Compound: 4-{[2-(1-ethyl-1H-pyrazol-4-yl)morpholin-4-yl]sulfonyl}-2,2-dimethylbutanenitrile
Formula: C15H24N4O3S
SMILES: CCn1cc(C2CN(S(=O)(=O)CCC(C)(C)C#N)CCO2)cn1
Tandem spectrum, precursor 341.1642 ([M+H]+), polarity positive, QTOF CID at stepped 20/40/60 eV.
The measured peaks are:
major (> 30 %) at m/z 150.1036 [C8H12N3+], 181.1231, 341.1646 [C15H25N4O3S+].
moderate (5–30 %) at m/z 95.0608 [C5H7N2+], 97.0767 [C5H9N2+], 123.0926 [C7H11N2+], 125.0719 [C6H9N2O+], 139.0877 [C7H11N2O+], 203.0862 [C8H15N2O2S+], 277.2032.
minor (≤ 5 %) at m/z 109.0769 [C6H9N2+], 121.0766 [C7H9N2+].
Collision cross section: 178.0
